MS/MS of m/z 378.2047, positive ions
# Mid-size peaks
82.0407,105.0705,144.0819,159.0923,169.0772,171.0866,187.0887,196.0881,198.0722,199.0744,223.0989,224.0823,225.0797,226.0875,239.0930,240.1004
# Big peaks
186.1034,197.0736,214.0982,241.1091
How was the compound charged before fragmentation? [M+H]+
Formula: C20H23N7O
What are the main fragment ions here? 241.1091 C13H13N4O+; 240.1004 C11H10N7+; 239.0930 C13H11N4O+; 225.0797 C12H9N4O+; 224.0823 C13H10N3O+; 223.0989 C13H11N4+; 105.0705 C8H9+; 82.0407 C3H4N3+
Identify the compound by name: 5-[(1-tert-butyl-1H-1,2,4-triazol-5-yl)methyl]-1-(3,5-dimethylphenyl)-1H,4H,5H-pyrazolo[3,4-d]pyrimidin-4-one
Structure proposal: Cc1cc(C)cc(-n2ncc3c(=O)n(Cc4ncnn4C(C)(C)C)cnc32)c1
Which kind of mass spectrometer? Bruker timsTOF Pro 2
CE: 60 eV
Collision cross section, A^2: 199.5
